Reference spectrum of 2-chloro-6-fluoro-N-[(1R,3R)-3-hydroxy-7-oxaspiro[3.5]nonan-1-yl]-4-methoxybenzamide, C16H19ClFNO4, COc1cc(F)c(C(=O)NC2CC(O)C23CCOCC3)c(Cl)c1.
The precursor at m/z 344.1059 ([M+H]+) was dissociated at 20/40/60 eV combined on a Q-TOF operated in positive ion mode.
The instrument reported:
m/e        height     label
95.0289    62         C6H4F+
131.0055   20         C6H5ClF+
143.9780   51         C6H2ClFO+
186.9959   999        C8H5ClFO2+
204.0215   27         C11H7ClNO+
326.0945   44         C16H18ClFNO3+
344.1057   125        C16H20ClFNO4+
